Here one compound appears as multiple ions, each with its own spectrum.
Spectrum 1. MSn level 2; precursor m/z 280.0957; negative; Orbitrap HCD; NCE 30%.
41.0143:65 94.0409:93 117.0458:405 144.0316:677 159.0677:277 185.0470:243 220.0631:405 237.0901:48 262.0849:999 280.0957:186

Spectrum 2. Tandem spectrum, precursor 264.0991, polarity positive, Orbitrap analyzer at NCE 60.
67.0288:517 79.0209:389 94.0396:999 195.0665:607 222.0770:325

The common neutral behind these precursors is 281.1030 from 280.0957 as [M-H]-, 281.1024 from 264.0991 as [M+H-H2O]+.
- What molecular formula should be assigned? C13H11N7O
- Which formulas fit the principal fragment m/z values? from the [M+H-H2O]+ precursor, 195.0665 C11H7N4+; 94.0396 C4H4N3+
- Structure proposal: Nc1nccnc1C(=O)Nc1ccccc1-c1ncn[nH]1
